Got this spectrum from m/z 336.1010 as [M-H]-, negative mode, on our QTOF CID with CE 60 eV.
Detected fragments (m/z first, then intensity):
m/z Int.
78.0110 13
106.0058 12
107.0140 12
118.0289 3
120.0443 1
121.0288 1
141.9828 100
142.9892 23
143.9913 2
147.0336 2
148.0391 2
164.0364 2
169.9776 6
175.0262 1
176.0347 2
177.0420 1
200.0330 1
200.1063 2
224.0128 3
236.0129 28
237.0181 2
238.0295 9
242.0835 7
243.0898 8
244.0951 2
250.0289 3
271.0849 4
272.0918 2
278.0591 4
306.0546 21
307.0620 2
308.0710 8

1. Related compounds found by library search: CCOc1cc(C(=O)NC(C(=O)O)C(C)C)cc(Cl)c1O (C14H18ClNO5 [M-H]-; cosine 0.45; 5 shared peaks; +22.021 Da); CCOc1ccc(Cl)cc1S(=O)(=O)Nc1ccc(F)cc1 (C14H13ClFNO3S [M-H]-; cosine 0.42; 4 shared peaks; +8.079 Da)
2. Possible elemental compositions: C17H20ClNO4 (+0.6 ppm), C11H20F4NO4P (+5.0 ppm), C10H17ClFN7O3 (+5.1 ppm), C9H17FN7O4P (+5.7 ppm); 69 CHNOPSFCl formulas within 10 ppm
3. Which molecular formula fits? C17H20ClNO4
4. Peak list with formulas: 308.0710 C15H15ClNO4-; 306.0546 C15H13ClNO4-; 243.0898 C14H13NO3-; 242.0835 C14H12NO3-; 236.0129 C11H7ClNO3-; 169.9776 C7H3ClO3-; 141.9828 C6H3ClO2-; 107.0140 C6H3O2-
5. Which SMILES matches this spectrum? CCOc1cc(C(=O)N2CC3CC4CC3C2C4O)cc(Cl)c1O
